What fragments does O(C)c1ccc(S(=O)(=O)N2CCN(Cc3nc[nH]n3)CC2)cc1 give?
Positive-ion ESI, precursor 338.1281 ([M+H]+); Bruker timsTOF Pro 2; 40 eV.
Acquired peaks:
125.082; 100 / 269.096; 88 / 97.076; 51 / 171.011; 25 / 111.067; 22 / 137.082; 20 / 121.065; 15 / 107.050; 11
